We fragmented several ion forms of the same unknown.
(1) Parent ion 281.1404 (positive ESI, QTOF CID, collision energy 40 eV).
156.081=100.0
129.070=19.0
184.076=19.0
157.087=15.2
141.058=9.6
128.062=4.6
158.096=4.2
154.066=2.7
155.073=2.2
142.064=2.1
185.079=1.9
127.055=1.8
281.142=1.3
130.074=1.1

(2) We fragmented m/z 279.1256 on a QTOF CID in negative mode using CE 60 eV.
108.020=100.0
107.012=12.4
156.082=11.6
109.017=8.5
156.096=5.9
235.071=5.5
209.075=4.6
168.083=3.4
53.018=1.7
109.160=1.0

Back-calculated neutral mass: 280.1331 from 281.1404 as [M+H]+; 280.1329 from 279.1256 as [M-H]-.
Which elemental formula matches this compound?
C16H16N4O
List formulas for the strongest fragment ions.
from the [M+H]+ precursor, 184.076 C12H10NO+, 158.096 C11H12N+, 156.081 C11H10N+, 141.058 C10H7N+
Assigned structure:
Cc1ccc2cc(C(=O)Nc3cnn(C)c3)c(C)nc2c1
